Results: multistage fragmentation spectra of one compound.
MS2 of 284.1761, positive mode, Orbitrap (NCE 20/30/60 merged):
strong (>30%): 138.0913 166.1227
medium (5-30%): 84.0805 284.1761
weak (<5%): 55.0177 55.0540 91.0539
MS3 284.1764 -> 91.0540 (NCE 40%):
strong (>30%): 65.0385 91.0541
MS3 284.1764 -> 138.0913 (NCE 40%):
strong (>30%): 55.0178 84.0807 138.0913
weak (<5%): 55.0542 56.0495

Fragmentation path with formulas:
C17H22N3O+ -(C9H10N2)-> C8H12NO+
Q: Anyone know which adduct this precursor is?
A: [M+H]+
Q: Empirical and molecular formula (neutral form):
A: C17H21N3O
Q: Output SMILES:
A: O=C(C1CCC1)N1CCCC1Cn1cnc2ccccc21
